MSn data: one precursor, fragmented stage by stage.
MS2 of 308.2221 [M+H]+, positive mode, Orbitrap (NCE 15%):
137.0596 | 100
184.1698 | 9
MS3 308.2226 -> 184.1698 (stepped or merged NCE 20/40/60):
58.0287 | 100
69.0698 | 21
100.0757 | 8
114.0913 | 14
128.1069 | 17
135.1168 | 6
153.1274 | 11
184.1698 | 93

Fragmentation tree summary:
C18H30NO3+ -(C7H8O2)-> C11H22NO+
1. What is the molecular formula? C18H29NO3
2. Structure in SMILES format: COc1cc(CNC(=O)CCCCCCC(C)C)ccc1O
3. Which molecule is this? Dihydrocapsaicin
